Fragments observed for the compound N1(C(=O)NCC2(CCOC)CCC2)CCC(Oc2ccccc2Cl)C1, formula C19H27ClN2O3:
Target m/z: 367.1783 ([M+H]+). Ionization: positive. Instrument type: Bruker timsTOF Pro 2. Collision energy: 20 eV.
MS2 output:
large [above 30% of base peak]: 198.0687, 335.1530, 367.1795 | medium [5-30%]: 95.0859, 138.0919, 170.1183, 224.0482, 241.0751
Collision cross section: 185.6
